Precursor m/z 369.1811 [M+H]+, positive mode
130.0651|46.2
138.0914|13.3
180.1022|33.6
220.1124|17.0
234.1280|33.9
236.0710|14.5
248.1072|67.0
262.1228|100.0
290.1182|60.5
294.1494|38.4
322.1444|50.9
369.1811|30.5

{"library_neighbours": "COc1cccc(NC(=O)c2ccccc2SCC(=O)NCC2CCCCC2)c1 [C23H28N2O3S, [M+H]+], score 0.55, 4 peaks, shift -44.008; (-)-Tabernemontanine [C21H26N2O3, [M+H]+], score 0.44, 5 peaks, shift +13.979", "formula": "C21H24N2O4", "class": "Alkaloids and derivatives > Vobasan alkaloids", "groups": "ester; ketone; methoxy; benzene ring; indole", "smiles": "CC=C1C[N+](C)([O-])C2Cc3c([nH]c4ccccc34)C(=O)CC1C2C(=O)OC", "instrument": "Orbitrap ID-X", "collision_energy": "30% (normalized)"}
